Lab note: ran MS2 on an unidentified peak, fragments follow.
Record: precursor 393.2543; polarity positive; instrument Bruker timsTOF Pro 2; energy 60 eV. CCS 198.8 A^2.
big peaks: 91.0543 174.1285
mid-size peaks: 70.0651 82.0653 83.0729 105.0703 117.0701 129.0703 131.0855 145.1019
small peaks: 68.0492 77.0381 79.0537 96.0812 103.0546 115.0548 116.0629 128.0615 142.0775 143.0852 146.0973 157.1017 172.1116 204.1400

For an [M+H]+ ion, the uncharged species has mass 393.2543 - 1.0073 = 392.2470 Da.
My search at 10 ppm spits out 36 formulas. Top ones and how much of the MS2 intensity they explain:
C25H32N2O2 +1.6 ppm, 98%
C18H29FN8O +5.6 ppm, 99%
C20H30F2N6 -7.6 ppm, 100%
Coverage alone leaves C25H32N2O2 and C20H30F2N6 tied. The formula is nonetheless C25H32N2O2 (+1.6 ppm, RDBE 11).
Here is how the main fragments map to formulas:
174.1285 C12H16N+, loss of C13H17NO2
131.0855 C10H11+, loss of C15H22N2O2
129.0703 C10H9+, loss of C15H24N2O2
105.0703 C8H9+, loss of C17H24N2O2
91.0543 C7H7+, loss of C18H26N2O2; benzyl/tropylium
82.0653 C5H8N+, loss of C20H25NO2
70.0651 C4H8N+, loss of C21H25NO2; pyrrolinium (proline/pyrrolidine immonium)
Formula C25H32N2O2 - structure O=C(CN1CCCC1Cc1ccccc1)NCC1(c2ccccc2)CCOCC1.
Exact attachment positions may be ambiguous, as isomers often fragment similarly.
